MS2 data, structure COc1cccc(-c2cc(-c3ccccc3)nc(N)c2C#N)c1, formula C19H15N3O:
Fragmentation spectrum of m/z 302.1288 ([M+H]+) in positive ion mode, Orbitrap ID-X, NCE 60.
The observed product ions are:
156.068:2 208.100:13 233.096:8 242.084:14[C17H10N2+] 258.103:15[C17H12N3+] 259.111:100 286.098:5[C18H12N3O+] 287.106:8[C18H13N3O+] 302.130:9[C19H16N3O+]
